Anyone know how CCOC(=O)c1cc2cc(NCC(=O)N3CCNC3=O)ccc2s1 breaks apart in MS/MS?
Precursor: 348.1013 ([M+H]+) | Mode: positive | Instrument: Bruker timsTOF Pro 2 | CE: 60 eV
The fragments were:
Major (30-100%): [127.0508,134.0193,206.0279]
Moderate (5-30%): [87.0555,91.0546,99.0557,118.0654,160.0222,161.0062,162.0378,178.0085,193.0201]
CCS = 188.7
